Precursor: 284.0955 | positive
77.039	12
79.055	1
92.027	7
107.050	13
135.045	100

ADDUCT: [M+H]+
FORMULA: C13H17NO4S
PRECURSOR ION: C13H18NO4S+
FRAGMENTS: 135.045 C8H7O2+, 107.050 C7H7O+, 92.027 C6H4O+, 77.039 C6H5+
SMILES: COc1ccc(C(=O)NC(CCSC)C(=O)O)cc1
INSTRUMENT: Bruker timsTOF Pro 2
COLLISION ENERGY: 40 eV
CCS: 163.0
